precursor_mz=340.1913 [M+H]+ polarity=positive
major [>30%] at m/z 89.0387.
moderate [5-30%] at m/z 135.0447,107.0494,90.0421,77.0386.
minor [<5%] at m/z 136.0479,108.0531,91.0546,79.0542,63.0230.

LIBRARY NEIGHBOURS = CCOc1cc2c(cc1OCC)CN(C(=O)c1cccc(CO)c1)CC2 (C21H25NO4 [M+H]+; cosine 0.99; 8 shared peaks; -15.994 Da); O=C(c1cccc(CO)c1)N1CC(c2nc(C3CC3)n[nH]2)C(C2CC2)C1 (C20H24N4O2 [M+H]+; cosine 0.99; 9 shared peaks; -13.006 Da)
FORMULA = C21H25NO3
PRECURSOR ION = C21H26NO3+
FRAGMENTS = 135.0447 C8H7O2+, 107.0494 C7H7O+, 89.0387 C7H5+
SMILES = c1cccc(CC2(CO)CCCN(C(=O)c3cccc(CO)c3)C2)c1
INSTRUMENT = Bruker timsTOF Pro 2
COLLISION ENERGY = 60 eV
CCS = 182.9
